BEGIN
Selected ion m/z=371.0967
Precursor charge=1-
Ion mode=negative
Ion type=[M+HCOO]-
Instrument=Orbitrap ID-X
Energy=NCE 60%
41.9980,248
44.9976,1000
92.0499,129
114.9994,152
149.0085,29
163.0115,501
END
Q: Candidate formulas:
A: C12H10N10O2 (-1.0 ppm), C14H13F3N4O2 (-1.7 ppm), C19H18O3S (+2.6 ppm), C8H19Cl2F3N6 (-4.7 ppm); 33 CHNOPSFCl formulas within 5 ppm
Q: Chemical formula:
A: C14H13F3N4O2
Q: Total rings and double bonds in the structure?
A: 9
Q: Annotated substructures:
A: urea, benzene ring, trifluoromethyl
Q: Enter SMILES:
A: O=C(NCCn1nc(C(F)(F)F)ccc1=O)Nc1ccccc1
